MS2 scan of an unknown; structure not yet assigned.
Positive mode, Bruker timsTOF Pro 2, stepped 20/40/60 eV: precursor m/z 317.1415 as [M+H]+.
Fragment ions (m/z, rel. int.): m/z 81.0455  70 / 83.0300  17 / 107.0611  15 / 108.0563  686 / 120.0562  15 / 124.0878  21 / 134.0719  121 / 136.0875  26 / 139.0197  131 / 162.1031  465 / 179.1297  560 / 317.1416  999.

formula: C16H17FN4O2
smiles: O=C(NC1CCN(c2cccnn2)CC1)c1c(O)cccc1F
